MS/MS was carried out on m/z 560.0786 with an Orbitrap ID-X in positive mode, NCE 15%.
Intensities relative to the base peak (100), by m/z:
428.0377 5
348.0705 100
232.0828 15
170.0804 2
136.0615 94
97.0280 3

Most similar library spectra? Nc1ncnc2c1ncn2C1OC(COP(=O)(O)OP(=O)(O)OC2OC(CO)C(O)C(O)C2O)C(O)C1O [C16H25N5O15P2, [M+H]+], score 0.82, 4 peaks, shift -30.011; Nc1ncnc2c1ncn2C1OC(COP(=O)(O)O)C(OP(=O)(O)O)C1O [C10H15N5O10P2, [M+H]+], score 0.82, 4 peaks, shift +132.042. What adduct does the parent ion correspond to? [M+H]+. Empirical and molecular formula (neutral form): C15H23N5O14P2. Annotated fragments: 428.0377 C10H16N5O10P2+, 348.0705 C10H15N5O7P+, 232.0828 C10H10N5O2+, 136.0615 C5H6N5+, 97.0280 C5H5O2+. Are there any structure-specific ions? 136.0615 = protonated adenine. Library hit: Adenosine 5'-diphosphoribose. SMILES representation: Nc1ncnc2c1ncn2C1OC(COP(=O)(O)OP(=O)(O)OCC(O)C(O)C(O)C=O)C(O)C1O. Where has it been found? Phaseolus vulgaris.
